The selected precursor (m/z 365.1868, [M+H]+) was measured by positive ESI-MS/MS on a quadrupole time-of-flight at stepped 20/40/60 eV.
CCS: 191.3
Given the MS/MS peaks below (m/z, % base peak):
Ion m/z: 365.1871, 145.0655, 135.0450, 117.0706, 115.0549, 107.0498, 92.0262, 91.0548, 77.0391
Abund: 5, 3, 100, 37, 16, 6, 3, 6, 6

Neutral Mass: 364.1787
Candidate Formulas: C19H25FN2O4 (-0.9 ppm), C22H24N2O3 (+2.3 ppm), C11H24N8O6 (-6.5 ppm); 58 CHNOPSFCl formulas within 10 ppm
Formula: C22H24N2O3
Smiles: COc1ccc(C(=O)N2CCN(C(=O)C3(c4ccccc4)CC3)CC2)cc1
Name: 1-(4-methoxybenzoyl)-4-(1-phenylcyclopropanecarbonyl)piperazine
